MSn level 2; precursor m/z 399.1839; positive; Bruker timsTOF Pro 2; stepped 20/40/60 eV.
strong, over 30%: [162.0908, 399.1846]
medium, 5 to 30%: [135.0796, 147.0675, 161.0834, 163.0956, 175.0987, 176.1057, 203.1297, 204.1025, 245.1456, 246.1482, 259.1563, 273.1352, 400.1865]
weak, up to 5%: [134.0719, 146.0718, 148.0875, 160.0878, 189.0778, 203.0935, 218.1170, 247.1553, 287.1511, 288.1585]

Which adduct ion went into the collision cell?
[M+H]+
Empirical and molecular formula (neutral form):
C21H23FN4O3
Structure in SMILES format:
Cc1c(C)n(CC2CCCO2)c2ncnc(NC(=O)COc3ccccc3F)c12
Best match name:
N-{5,6-dimethyl-7-[(oxolan-2-yl)methyl]-7H-pyrrolo[2,3-d]pyrimidin-4-yl}-2-(2-fluorophenoxy)acetamide
